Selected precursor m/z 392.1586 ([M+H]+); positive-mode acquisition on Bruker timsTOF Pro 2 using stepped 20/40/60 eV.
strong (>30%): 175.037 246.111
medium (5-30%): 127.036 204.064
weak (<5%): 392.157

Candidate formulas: C14H26Cl2F3N5 (-1.1 ppm), C20H20F3N3O2 (+1.4 ppm), C13H26FNO11 (+6.0 ppm), C12H21F4N5O5 (+8.8 ppm); 111 CHNOPSFCl formulas within 10 ppm
Identify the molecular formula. C20H20F3N3O2
Proposed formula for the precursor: C20H21F3N3O2+
Neutral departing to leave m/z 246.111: C8H6N2O
Substructures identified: phenol; tertiary amine; benzene ring; trifluoromethyl
What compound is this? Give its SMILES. CC(C)N(Cc1cc(O)cc(C(F)(F)F)c1)Cc1nnc(-c2ccccc2)o1
